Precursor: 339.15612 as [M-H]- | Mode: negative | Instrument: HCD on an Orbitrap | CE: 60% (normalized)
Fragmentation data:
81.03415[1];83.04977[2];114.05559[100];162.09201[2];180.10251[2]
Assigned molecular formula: C16H24N2O6. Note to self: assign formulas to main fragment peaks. 114.05559 C5H8NO2-. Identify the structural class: Amino acids, peptides, and analogues. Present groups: carboxylic acid; amide; pyrrolidine. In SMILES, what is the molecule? O=C(O)C1CCCN1C(=O)CCCCC(=O)N1CCCC1C(=O)O. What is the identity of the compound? Miridesap.
